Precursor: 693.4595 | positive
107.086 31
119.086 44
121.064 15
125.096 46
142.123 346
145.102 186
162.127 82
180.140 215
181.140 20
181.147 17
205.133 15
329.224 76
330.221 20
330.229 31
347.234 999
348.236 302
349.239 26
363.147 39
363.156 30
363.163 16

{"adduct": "[2M+H]+", "formula": "C20H30N2O3", "precursor_ion": "C40H61N4O6+", "fragments": "347.234 C20H31N2O3+; 180.140 C11H18NO+; 142.123 C8H16NO+", "smiles": "CC(O)CC(CNC(=O)NC1CCCC2OCCC12)c1ccccc1", "name": "1-(4-hydroxy-2-phenylpentyl)-3-(octahydro-1-benzofuran-4-yl)urea", "instrument": "Bruker timsTOF Pro 2", "collision_energy": "stepped 20/40/60 eV", "ccs": "269.9"}
